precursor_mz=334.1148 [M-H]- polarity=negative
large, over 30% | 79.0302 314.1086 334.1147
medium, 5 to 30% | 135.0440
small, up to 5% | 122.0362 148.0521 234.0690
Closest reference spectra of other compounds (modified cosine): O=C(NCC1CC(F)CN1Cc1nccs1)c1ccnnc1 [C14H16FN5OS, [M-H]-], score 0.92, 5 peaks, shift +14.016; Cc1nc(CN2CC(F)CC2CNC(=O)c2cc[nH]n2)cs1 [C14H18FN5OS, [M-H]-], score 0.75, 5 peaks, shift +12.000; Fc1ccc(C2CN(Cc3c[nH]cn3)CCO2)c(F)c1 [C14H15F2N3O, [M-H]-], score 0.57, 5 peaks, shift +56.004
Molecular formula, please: C15H18FN5OS
Label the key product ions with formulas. 314.1086 C15H16N5OS-, 234.0690 C11H12N3OS-, 148.0521 C7H6N3O-, 135.0440 C6H5N3O-, 79.0302 C4H3N2-
Connectivity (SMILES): Cc1nc(CN2CC(F)CC2CNC(=O)c2ccnnc2)cs1
Name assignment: N-{[(2S,4S)-4-fluoro-1-[(2-methyl-1,3-thiazol-4-yl)methyl]pyrrolidin-2-yl]methyl}pyridazine-4-carboxamide
Which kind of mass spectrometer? Bruker timsTOF Pro 2
CE: 20/40/60 eV combined
CCS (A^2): 180.1
